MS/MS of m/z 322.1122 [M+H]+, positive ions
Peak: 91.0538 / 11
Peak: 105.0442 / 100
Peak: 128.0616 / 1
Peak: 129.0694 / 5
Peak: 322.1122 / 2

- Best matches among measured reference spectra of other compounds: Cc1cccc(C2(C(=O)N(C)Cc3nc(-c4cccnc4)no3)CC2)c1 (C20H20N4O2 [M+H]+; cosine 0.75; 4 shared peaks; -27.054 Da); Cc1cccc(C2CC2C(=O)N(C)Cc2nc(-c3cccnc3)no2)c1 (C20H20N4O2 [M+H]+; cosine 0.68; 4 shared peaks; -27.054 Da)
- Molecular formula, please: C17H15N5S
- RDB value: 13
- Deduced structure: c1ccc(CCCc2nn3c(-c4cccnc4)nnc3s2)cc1
- Instrument: Orbitrap ID-X
- Collision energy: NCE 60
